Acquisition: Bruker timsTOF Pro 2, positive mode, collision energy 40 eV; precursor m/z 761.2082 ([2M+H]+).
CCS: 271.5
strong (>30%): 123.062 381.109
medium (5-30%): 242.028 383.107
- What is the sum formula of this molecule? C18H18F2N2O3S
- What's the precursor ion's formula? C36H37F4N4O6S2+
- What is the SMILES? Cc1ccc(CNC(=O)c2ccc(F)c(S(=O)(=O)N3CCC3)c2)cc1F
